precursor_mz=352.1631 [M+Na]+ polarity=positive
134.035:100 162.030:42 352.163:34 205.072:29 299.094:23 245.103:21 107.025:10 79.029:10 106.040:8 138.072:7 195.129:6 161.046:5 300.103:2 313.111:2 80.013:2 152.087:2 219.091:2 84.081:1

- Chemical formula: C18H23N3O3
- Major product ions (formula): 134.035 C6H4N3O+; 106.040 C5H4N3+
- Functional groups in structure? amide, benzene ring, pyrazole
- Best-matching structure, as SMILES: Cc1nn(C)c(C)c1C(=O)NC(C)c1ccc2c(c1)OCCCO2
- Which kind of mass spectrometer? Bruker timsTOF Pro 2
- Collision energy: 20/40/60 eV combined
- CCS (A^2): 190.6
